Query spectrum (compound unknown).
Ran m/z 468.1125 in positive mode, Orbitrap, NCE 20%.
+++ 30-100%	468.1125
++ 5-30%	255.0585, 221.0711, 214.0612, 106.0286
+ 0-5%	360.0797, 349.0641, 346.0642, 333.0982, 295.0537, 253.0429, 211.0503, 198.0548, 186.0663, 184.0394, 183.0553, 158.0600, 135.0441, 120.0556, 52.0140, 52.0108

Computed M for [M+H]+: 468.1125 - 1.0073 = 467.1052
169 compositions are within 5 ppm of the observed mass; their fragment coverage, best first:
C25H17N5O3S 0.0 ppm, 95%
C24H19ClFN3O4 +0.9 ppm, 95%
C20H20F2N3O6P -1.2 ppm, 95%
C23H19FN3O5P +1.3 ppm, 95%
Result: C25H17N5O3S (0.0 ppm, RDBE 20). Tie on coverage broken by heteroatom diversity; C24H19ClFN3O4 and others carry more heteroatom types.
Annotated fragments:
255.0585 C14H11N2OS+, loss of C11H7N3O2
221.0711 C14H9N2O+, loss of C11H9N3O2S
214.0612 C11H8N3O2+, loss of C14H10N2OS
186.0663 C10H8N3O+, loss of C15H10N2O2S
106.0286 C6H4NO+, loss of C19H14N4O2S
Cleavage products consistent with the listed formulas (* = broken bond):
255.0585 *Sc1nc2ccccc2c(=O)n1-c1ccccc1
221.0711 *c1nc2ccccc2c(=O)n1-c1ccccc1
214.0612 *c1ccc(C=NNC(=O)c2ccncc2)o1
106.0286 *C(=O)c1ccncc1
All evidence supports C25H17N5O3S with the connectivity O=C(NN=Cc1ccc(Sc2nc3ccccc3c(=O)n2-c2ccccc2)o1)c1ccncc1.
